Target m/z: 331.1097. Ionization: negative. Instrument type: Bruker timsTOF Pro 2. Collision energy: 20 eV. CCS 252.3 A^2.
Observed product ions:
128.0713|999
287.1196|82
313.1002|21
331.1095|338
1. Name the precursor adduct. [M-H]-
2. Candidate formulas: C17H17FN2O4 (-0.8 ppm), C15H17ClN6O (+5.2 ppm), C9H18F2N4O7 (+7.9 ppm), C17H17F5O (-9.0 ppm), C12H23ClF2N2O2S (+9.9 ppm); 77 CHNOPSFCl formulas within 10 ppm
3. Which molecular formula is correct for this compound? C17H17FN2O4
4. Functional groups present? carboxylic acid; amide; benzene ring; piperidine; aryl fluoride
5. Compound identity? 1-{2-[2-(4-fluorophenyl)-1,3-oxazol-4-yl]acetyl}piperidine-2-carboxylic acid
6. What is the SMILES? O=C(O)C1CCCCN1C(=O)Cc1coc(-c2ccc(F)cc2)n1
